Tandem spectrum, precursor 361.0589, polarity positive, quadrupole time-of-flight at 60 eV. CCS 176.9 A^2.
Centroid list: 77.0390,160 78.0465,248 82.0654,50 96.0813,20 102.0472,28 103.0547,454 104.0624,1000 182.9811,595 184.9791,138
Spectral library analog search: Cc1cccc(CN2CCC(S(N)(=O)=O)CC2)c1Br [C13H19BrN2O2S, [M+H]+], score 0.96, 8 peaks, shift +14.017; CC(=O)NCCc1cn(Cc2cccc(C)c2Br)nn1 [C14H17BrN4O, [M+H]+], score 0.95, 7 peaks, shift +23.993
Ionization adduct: [M+H]+
Monoisotopic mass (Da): 360.0507
Anyone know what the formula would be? C14H21BrN2O2S
Any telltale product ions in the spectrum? 77.0390 = phenyl
Structure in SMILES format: Cc1cc(S(=O)(=O)N2CCC(N)CC2C)c(C)cc1Br
Name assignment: 1-(4-bromo-2,5-dimethylbenzenesulfonyl)-2-methylpiperidin-4-amine
